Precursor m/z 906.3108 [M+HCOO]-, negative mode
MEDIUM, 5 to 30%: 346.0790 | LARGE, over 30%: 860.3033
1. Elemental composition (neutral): C43H46F3N7O7S
2. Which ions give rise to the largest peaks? 860.3033 C43H45F3N7O7S-
3. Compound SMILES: FC(F)(F)Oc1ccc(Nc2cc(-c3ccc(OCCOCC(=O)NC(C(=O)N4CC(O)CC4C(=O)NCc4ccc(-c5scnc5C)cc4)C(C)(C)C)cc3)ncn2)cc1
4. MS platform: Orbitrap ID-X
5. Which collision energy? NCE 15%
